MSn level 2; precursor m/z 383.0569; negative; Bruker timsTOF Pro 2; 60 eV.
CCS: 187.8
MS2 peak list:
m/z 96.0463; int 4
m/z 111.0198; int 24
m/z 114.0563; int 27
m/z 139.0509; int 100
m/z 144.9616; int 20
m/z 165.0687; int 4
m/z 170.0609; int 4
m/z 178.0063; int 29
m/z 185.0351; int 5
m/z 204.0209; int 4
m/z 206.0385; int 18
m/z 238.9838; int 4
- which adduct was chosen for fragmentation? [M-H]-
- Which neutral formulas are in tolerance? C17H18Cl2N2O4 (-0.5 ppm), C12H20ClF3O6S (+5.4 ppm), C27H12OS (+8.6 ppm); 206 CHNOPSFCl formulas within 10 ppm
- Which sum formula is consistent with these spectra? C17H18Cl2N2O4
- Fragment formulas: 206.0385 C11H9ClNO-; 178.0063 C9H5ClNO-; 170.0609 C11H8NO-; 144.9616 C6H3Cl2-; 139.0509 C6H7N2O2-; 114.0563 C5H8NO2-; 96.0463 C5H6NO-
- Candidate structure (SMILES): C1CC1(CNC(=O)C1CCCN1C(=O)c1cc(Cl)cc(Cl)c1)C(=O)O
